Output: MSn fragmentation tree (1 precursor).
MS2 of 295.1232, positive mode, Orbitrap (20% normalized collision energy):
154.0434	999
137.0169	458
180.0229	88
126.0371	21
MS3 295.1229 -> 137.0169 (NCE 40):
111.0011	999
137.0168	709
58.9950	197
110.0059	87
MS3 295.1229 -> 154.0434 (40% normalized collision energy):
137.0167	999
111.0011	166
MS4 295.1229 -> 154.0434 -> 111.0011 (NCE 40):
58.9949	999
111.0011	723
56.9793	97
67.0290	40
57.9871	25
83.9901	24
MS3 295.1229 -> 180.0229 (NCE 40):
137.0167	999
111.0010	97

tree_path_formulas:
C13H19N4O2S+ -(C7H14N2O2)-> C6H5N2S+
C13H19N4O2S+ -(C7H11NO2)-> C6H8N3S+ -(C2H5N)-> C4H3N2S+
C13H19N4O2S+ -(C6H13NO)-> C7H6N3OS+
What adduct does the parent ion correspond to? [M+H]+
Elemental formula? C13H18N4O2S
Proposed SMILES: O=C(NCc1cn2ccsc2n1)NC1CCC(O)CC1
